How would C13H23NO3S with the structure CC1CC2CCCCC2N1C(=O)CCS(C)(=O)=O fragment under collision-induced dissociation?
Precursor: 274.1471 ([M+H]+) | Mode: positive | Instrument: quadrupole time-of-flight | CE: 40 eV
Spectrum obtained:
81.0703:84 <C6H9+>, 98.0607:13 <C5H8NO+>, 123.1178:32 <C9H15+>, 135.0120:19 <C4H7O3S+>, 138.1285:35 <C9H16N+>, 140.1444:23 <C9H18N+>, 194.1552:100 <C12H20NO+>
CCS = 162.6
